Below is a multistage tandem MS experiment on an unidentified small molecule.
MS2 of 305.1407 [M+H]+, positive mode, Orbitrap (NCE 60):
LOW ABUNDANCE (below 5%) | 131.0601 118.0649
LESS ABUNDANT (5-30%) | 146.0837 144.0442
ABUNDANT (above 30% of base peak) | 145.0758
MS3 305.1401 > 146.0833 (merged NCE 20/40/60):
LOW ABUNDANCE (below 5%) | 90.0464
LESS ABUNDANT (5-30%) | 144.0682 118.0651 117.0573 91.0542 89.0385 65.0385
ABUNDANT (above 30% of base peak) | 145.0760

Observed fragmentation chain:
C18H17N4O+ -(C9H7N2O)-> C9H10N2+
FORMULA	C18H16N4O
SMILES	Cn1cnc2cc(CNC(=O)c3ccc4cc[nH]c4c3)ccc21
NAME	N-[(1-METHYL-1H-1,3-BENZODIAZOL-5-YL)METHYL]-1H-INDOLE-6-CARBOXAMIDE
